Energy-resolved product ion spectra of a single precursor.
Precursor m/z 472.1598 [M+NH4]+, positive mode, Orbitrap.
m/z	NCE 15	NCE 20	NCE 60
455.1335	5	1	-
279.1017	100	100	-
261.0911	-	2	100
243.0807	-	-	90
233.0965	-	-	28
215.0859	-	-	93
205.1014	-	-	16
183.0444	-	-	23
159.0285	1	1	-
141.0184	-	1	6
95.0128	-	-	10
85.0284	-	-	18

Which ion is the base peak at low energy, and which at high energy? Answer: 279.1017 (C18H15O3+) and 261.0911 (C18H13O2+), respectively.
{"formula": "C24H22O9", "class": "Benzene and substituted derivatives / Terphenyls", "smiles": "c1(-c2c(O)cc(-c3ccccc3)c(OC3OC(C(=O)O)C(O)C(O)C3O)c2O)ccccc1", "name": "Echoside C"}
